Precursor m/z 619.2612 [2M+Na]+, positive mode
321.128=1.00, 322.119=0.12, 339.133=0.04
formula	C14H22N2O3S
rdbe	5
instrument	Bruker timsTOF Pro 2
collision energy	20 eV
ccs	254.2
